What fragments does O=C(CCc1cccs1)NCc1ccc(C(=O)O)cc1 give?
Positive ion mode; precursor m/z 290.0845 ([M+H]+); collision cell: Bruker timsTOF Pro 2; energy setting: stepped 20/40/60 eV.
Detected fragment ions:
77.039 196 C6H5+
79.055 40 C6H7+
89.039 22 C7H5+
97.011 504 C5H5S+
107.050 844 C7H7O+
111.027 46 C6H7S+
134.061 214 C8H8NO+
135.045 999 C8H7O2+
139.022 22 C7H7OS+
152.071 234 C8H10NO2+
187.058 26
230.064 46
231.048 51
272.074 55 C15H14NO2S+
290.085 76 C15H16NO3S+
